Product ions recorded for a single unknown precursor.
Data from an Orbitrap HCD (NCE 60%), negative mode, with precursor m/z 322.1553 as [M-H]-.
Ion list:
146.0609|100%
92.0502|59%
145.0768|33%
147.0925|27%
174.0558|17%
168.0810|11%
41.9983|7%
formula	C19H21N3O2
smiles	O=C(CCC(=O)NN=C(C)c1ccc(C)cc1)Nc1ccccc1
